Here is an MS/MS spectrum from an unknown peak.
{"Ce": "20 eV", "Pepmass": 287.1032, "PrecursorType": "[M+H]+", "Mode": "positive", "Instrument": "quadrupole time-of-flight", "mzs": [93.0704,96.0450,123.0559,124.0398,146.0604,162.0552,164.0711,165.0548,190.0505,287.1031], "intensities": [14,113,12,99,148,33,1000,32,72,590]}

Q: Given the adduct [M+H]+, what is the neutral mass? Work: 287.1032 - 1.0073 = 286.0959 Da.
With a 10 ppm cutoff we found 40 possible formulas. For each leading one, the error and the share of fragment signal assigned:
C15H14N2O4 +2.0 ppm, 100%
C12H15FN2O5 -2.0 ppm, 95%
C10H15ClN6O2 +5.0 ppm, 100%
C9H15N6O3P +5.6 ppm, 100%
C8H11FN8O3 +7.4 ppm, 100%
Candidate C15H14N2O4 preferred (+2.0 ppm, RDBE 10); candidates such as C10H15ClN6O2 achieve the same coverage only with more heteroatom kinds.
Identify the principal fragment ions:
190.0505 C10H8NO3+, loss of C5H7NO
164.0711 C9H10NO2+, loss of C6H5NO2
162.0552 C9H8NO2+, loss of C6H7NO2
146.0604 C9H8NO+, loss of C6H7NO3
124.0398 C6H6NO2+, loss of C9H9NO2
96.0450 C5H6NO+, loss of C10H9NO3
Matched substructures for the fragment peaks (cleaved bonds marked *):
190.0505 *C(=O)N1Cc2ccc(C(=O)O)cc2C1
164.0711 *N1Cc2ccc(C(=O)O)cc2C1
162.0552 *N1Cc2ccc(C(=O)O)cc2C1
124.0398 *C(=O)Cc1cc(C)on1
So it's Cc1cc(CC(=O)N2Cc3ccc(C(=O)O)cc3C2)no1, which fits C15H14N2O4.
